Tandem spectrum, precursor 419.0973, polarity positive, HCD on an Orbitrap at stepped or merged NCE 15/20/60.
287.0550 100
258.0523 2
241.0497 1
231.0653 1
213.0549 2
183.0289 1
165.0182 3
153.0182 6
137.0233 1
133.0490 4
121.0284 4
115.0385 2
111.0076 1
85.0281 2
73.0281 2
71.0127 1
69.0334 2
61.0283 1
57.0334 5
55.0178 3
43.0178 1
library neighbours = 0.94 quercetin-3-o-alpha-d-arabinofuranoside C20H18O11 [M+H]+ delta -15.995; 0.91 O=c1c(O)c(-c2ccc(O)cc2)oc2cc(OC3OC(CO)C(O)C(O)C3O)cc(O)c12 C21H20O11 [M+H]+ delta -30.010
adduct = [M+H]+
neutral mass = 418.0900
candidate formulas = C20H18O10 (+0.1 ppm), C20H17F2N2O4P (+1.5 ppm), C14H19F4N2O6P (-4.0 ppm), C16H17ClF6N2O2 (+4.2 ppm), C15H17F6N2O3P (+4.6 ppm); 130 CHNOPSFCl formulas within 5 ppm
formula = C20H18O10
diagnostic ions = 153.0182 = flavonoid A-ring RDA ion (1,3A+)
class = Flavonoids / Flavonoid glycosides
np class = Shikimates and Phenylpropanoids / Flavonoids / Flavonols
groups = phenol, alcohol, benzene ring
smiles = O=c1c(OC2OC(CO)C(O)C2O)c(-c2ccc(O)cc2)oc2cc(O)cc(O)c12
name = Juglanin
reported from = Rosa gallica, Polygonum aviculare and others
